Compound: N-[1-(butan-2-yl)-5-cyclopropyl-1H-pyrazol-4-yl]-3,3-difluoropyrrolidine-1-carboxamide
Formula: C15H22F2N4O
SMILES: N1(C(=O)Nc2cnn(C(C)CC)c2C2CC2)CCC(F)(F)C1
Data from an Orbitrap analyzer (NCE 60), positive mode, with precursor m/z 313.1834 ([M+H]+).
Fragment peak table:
(150.0663, 100) C7H8N3O+, (122.0348, 99), (68.0492, 22) C4H6N+, (108.0619, 20) C4H8F2N+
(95.0602, 18), (134.0412, 16) C5H6F2NO+, (88.0555, 14) C4H7FN+, (57.0697, 12) C4H9+
(122.0712, 9) C6H8N3+, (108.0552, 9), (86.0398, 8) C4H5FN+, (68.0128, 7) C3H2NO+
(41.0385, 6) C3H5+, (123.0552, 6), (80.0493, 6)
